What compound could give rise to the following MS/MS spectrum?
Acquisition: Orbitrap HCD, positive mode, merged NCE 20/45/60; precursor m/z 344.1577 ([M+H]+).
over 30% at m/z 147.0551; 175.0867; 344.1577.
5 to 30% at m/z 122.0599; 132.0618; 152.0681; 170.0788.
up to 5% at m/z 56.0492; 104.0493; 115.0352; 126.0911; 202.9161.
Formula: C16H20F3N3O2
Top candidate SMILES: O=C(Nc1ccc(C2CCC2)cn1)N1CCC(O)(C(F)(F)F)CC1
